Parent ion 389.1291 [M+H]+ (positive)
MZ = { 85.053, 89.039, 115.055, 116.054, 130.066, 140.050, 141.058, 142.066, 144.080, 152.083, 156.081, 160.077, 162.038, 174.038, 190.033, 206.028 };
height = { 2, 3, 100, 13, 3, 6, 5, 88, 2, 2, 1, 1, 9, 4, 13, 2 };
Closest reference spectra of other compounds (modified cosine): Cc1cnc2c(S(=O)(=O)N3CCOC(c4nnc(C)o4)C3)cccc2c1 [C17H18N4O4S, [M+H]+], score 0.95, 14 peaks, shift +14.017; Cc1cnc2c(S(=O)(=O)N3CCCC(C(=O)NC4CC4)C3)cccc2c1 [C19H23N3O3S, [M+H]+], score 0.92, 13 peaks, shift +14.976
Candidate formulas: C10H25ClN8O2S2 (-3.1 ppm), C18H20N4O4S (+3.3 ppm), C20H24ClF3S (-5.4 ppm), C14H22F2O10 (+9.6 ppm); 152 CHNOPSFCl formulas within 10 ppm
From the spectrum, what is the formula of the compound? C18H20N4O4S
Annotated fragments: 190.033 C10H8NOS+; 162.038 C9H8NS+; 142.066 C10H8N+
Identify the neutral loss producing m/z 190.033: C8H13N3O3
Translate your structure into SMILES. CCc1nnc(C2CN(S(=O)(=O)c3cccc4cc(C)cnc34)CCO2)o1
MS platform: Bruker timsTOF Pro 2
CE: 60 eV
Collision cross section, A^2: 182.5
